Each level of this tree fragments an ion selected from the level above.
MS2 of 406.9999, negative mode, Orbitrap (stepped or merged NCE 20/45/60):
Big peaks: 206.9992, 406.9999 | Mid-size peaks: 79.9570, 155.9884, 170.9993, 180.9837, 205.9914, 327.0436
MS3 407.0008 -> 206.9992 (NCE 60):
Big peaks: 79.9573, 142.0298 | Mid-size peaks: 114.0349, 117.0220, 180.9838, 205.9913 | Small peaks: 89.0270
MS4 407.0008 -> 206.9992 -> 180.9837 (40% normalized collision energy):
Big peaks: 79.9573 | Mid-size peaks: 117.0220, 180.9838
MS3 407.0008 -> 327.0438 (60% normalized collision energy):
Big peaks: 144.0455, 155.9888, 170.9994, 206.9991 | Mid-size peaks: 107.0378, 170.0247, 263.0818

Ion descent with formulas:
C16H11N2O7S2- -(O3S)-> C16H11N2O4S-
- Ionization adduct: [M-H]-
- What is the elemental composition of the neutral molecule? C16H12N2O7S2
- Compound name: Food Yellow 3 free acid
- Any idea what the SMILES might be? O=S(=O)(O)c1ccc(N=Nc2c(O)ccc3cc(S(=O)(=O)O)ccc23)cc1
